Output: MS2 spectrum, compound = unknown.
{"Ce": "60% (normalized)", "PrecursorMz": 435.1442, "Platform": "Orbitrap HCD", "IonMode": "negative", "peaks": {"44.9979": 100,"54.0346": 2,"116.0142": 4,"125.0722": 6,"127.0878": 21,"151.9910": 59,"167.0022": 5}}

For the [M+HCOO]- case the neutral comes to 435.1442 - 44.9982 = 390.1460 Da.
70 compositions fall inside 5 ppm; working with C19H23ClN4O3 (+0.3 ppm; RDBE 10).
Product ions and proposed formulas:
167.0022 C7H4ClN2O-, loss of C13H20N2O4
151.9910 C7H3ClNO-, loss of C13H21N3O4
127.0878 C6H11N2O-, loss of C14H13ClN2O4
125.0722 C6H9N2O-, loss of C14H15ClN2O4
116.0142 C7H2NO-, loss of C13H22ClN3O4
Candidate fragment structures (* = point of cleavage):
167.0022 *N(*)c1noc2ccc(Cl)cc12
151.9910 *c1noc2ccc(Cl)cc12
127.0878 *N(C)CC(=O)NC1CC1
125.0722 *N(C)CC(=O)NC1CC1
In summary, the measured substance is CN(CC(=O)NC1CC1)C(=O)C1CCN(c2noc3ccc(Cl)cc23)CC1, of composition C19H23ClN4O3.
